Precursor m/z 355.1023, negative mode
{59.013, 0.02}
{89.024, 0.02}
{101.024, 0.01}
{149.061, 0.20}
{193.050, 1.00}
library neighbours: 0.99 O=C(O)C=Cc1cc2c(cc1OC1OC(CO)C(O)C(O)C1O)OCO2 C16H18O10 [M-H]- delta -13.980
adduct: [M-H]-
candidate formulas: C10H21N4O8P (-0.3 ppm), C13H26ClN2O3PS (+1.5 ppm), C9H16F3N8O2P (+2.8 ppm), C16H20O9 (-3.2 ppm), C12H17ClN8O3 (-4.6 ppm); 54 CHNOPSFCl formulas within 5 ppm
formula: C16H20O9
class: Organic oxygen compounds > Organooxygen compounds > Carbohydrates and carbohydrate conjugates
name: 2-beta-D-Glucopyranosyloxy-4-methoxy-cis-cinnamic acid
smiles: COc1ccc(C=CC(=O)O)c(OC2OC(CO)C(O)C(O)C2O)c1
main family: Asteraceae
instrument: Orbitrap ID-X
collision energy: NCE 20
